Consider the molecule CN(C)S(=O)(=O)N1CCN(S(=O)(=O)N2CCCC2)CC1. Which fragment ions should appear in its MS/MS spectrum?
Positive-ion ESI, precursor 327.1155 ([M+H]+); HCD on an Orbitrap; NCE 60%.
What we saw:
58.0648   28 = C3H8N+, 68.0491   27 = C4H6N+, 70.0648   49 = C4H8N+, 83.0599   42 = C4H7N2+, 85.0756   38 = C4H9N2+, 108.0109   35 = C2H6NO2S+, 134.0266   100 = C4H8NO2S+, 149.0376   36 = C4H9N2O2S+
